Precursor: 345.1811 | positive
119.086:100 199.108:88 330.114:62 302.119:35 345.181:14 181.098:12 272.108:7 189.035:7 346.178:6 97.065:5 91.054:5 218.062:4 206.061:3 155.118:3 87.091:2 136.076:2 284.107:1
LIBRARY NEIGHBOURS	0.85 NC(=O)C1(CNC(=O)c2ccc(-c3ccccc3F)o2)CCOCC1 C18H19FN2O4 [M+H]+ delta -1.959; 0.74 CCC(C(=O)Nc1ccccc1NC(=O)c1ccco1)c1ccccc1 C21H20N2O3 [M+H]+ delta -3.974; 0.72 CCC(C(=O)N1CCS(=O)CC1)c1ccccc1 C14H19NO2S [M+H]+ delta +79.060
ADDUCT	[M+H]+
CANDIDATE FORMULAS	C19H24N2O4 (+0.6 ppm), C17H29O5P (-4.2 ppm), C13H26F2N2O6 (-6.0 ppm); 52 CHNOPSFCl formulas within 10 ppm
FORMULA	C19H24N2O4
FRAGMENTS	199.108 C9H15N2O3+; 181.098 C9H13N2O2+; 119.086 C9H11+
SMILES	CC(C)(C(=O)N1CCN(C(=O)C2(C(=O)O)CC2)CC1)c1ccccc1
INSTRUMENT	Bruker timsTOF Pro 2
COLLISION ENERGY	20 eV
CCS	180.1
